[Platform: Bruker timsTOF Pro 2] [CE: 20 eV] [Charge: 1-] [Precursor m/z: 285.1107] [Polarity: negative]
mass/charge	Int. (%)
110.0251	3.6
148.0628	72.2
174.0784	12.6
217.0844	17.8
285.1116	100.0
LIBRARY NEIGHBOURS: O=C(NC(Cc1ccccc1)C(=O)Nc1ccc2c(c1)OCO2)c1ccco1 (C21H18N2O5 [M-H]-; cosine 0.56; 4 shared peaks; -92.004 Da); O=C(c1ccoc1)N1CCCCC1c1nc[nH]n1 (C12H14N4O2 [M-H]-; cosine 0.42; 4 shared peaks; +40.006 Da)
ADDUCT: [M-H]-
CANDIDATE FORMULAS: C13H14N6O2 (+0.5 ppm), C10H23FN2O2S2 (-1.8 ppm), C8H20FN4O4P (-9.2 ppm), C13H19FN2O2S (+10.0 ppm); 35 CHNOPSFCl formulas within 10 ppm
FORMULA: C13H14N6O2
FRAGMENTS: 217.0844 C9H9N6O-; 174.0784 C8H8N5-; 148.0628 C6H6N5-
GROUPS: amide, furan, pyrazole, pyrimidine
SMILES: Cn1ncc2c(NCCNC(=O)c3ccco3)ncnc21
